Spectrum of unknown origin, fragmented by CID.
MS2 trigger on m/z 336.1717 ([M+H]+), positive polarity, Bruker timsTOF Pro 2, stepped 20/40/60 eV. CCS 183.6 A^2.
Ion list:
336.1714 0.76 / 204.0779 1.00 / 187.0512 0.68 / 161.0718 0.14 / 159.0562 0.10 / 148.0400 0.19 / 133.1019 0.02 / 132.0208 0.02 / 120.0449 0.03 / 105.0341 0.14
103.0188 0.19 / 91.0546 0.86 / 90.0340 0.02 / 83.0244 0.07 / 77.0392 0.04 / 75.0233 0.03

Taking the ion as [M+H]+, the neutral mass is 336.1717 - 1.0073 = 335.1644 Da.
Exam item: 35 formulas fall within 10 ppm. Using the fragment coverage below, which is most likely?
C17H22FN3O3 -0.3 ppm, 100%
C12H23ClFN7O +2.3 ppm, 82%
C11H23FN7O2P +2.8 ppm, 71%
C20H21N3O2 +3.1 ppm, 100%
C17H25N3O2S -6.9 ppm, 100%
Candidate C20H21N3O2 preferred (+3.1 ppm, RDBE 12); candidates such as C17H22FN3O3 achieve the same coverage only with more heteroatom kinds.
Top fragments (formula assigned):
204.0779 C10H10N3O2+, loss of C10H12
187.0512 C10H7N2O2+, loss of C10H15N
161.0718 C9H9N2O+, loss of C11H13NO
159.0562 C9H7N2O+, loss of C11H15NO
105.0341 C7H5O+, loss of C13H17N3O; benzoyl
103.0188 C7H3O+, loss of C13H19N3O
91.0546 C7H7+, loss of C13H15N3O2; benzyl/tropylium
83.0244 C3H3N2O+, loss of C17H19NO
77.0392 C6H5+, loss of C14H17N3O2; phenyl
Spectrum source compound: Cc1noc(-c2ccc(C(=O)NC(C)CCc3ccccc3)cc2)n1, C20H21N3O2.
